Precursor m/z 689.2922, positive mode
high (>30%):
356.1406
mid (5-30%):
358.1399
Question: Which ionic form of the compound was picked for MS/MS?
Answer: [2M+Na]+
Question: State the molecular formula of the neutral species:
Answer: C17H23N3O2S
Question: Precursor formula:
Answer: C34H46N6NaO4S2+
Question: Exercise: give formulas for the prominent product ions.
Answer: 356.1406 C17H23N3NaO2S+
Question: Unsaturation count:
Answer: 8
Question: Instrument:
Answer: Bruker timsTOF Pro 2
Question: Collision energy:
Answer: 40 eV
Question: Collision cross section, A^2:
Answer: 250.1
